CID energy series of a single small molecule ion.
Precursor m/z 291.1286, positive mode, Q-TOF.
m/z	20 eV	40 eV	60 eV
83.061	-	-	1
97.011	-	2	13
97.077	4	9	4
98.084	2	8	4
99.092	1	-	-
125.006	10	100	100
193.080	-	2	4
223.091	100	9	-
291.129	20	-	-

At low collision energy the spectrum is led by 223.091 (C11H15N2OS+); at high energy, 125.006 (C6H5OS+) takes over.
Adduct	[M+H]+
Formula	C14H18N4OS
Name	2-(1H-imidazol-2-yl)-1-methyl-4-(5-methylthiophene-2-carbonyl)piperazine
Smiles	Cc1ccc(C(=O)N2CCN(C)C(c3ncc[nH]3)C2)s1
